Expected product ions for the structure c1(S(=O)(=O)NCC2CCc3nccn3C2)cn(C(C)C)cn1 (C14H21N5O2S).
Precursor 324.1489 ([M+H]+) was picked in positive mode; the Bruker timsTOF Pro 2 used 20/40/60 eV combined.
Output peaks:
Major (>30%) at m/z 324.1492 [C14H22N5O2S+].
Moderate (5-30%) at m/z 173.0385 152.1185 [C8H14N3+] 135.0920 [C8H11N2+] 122.0820 [C7H10N2+] 121.0767 [C7H9N2+] 95.0606 [C5H7N2+] 82.0525 [C4H6N2+].
Ion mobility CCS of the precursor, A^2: 175.9
